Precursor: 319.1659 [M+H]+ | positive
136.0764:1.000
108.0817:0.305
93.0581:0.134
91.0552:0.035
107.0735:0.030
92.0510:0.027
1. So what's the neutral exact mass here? 318.1580
2. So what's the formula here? C17H22N2O4
3. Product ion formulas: 136.0764 C8H10NO+, 108.0817 C7H10N+, 93.0581 C6H7N+, 91.0552 C7H7+
4. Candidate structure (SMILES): C(=O)(O)C1CC2CC(NC(=O)Cc3c(C)cc(C)[nH]c3=O)C2C1
5. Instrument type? Bruker timsTOF Pro 2
6. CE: 60 eV
7. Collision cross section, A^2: 175.7
